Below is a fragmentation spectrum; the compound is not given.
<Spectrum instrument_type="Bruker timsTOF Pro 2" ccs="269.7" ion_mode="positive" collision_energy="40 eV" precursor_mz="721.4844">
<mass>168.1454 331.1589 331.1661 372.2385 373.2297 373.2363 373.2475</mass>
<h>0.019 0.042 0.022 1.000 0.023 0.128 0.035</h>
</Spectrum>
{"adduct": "[2M+Na]+", "neutral_mass": "349.2478", "precursor_ion": "C36H62N10NaO4+", "formula": "C18H31N5O2", "rdbe": "6", "groups": "amide, tertiary amine, pyrrolidine, pyrazole", "smiles": "CN(C)CCn1ccc(NC(=O)C2CCCN2C(=O)CC(C)(C)C)n1"}
